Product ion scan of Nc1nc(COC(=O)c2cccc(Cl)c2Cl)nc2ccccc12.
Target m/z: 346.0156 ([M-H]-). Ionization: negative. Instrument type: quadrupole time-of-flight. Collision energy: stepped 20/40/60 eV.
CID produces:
```text
117.046 ... 7%;
144.961 ... 40% = C6H3Cl2-;
172.052 ... 26% = C9H6N3O-;
188.952 ... 34% = C7H3Cl2O2-;
200.047 ... 95% = C10H6N3O2-;
346.016 ... 100% = C16H10Cl2N3O2-
```
Ion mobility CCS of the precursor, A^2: 176.9
